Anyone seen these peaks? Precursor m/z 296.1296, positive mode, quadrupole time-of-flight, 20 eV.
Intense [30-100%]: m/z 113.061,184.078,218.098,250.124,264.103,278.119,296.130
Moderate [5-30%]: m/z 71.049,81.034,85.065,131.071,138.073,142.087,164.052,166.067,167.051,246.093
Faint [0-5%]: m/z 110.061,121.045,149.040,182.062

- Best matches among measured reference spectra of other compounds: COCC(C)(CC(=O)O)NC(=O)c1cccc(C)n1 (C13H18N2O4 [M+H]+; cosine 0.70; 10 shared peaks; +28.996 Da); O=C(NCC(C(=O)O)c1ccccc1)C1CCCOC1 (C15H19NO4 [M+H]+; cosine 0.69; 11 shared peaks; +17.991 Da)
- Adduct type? [M+H]+
- Formulas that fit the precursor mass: C15H18FNO4 (+1.1 ppm), C8H18FN7O2S (-1.2 ppm), C12H18N5O2P (+8.5 ppm), C13H26ClNS2 (+9.5 ppm); 27 CHNOPSFCl formulas within 10 ppm
- Give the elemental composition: C15H18FNO4
- Ion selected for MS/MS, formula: C15H19FNO4+
- MS2 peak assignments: 278.119 C15H17FNO3+, 264.103 C14H15FNO3+, 250.124 C14H17FNO2+, 218.098 C13H13FNO+, 184.078 C9H11FNO2+, 166.067 C9H9FNO+, 142.087 C7H12NO2+, 113.061 C6H9O2+
- What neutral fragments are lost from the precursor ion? H2O (water) to 278.119, CH4O (methanol) to 264.103, CH2O2 (formic acid (or H2O + CO)) to 250.124
- Connectivity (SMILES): c1(C(CNC(=O)C2CC(OC)C2)C(=O)O)ccc(F)cc1
